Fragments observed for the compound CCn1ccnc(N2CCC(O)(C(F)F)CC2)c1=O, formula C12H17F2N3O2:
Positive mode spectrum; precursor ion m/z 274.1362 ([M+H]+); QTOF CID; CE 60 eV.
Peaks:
<peaks>
69.0454 <62>
79.0296 <35>
95.0249 <22>
96.0563 <13>
97.0403 <96>
111.0466 <22>
117.0473 <12>
124.0515 <100>
132.0599 <12>
136.0510 <41>
144.0565 <12>
148.0516 <25>
149.0576 <13>
150.0674 <10>
152.0824 <21>
158.0716 <13>
162.0537 <32>
164.0824 <12>
176.0828 <13>
180.0575 <12>
</peaks>
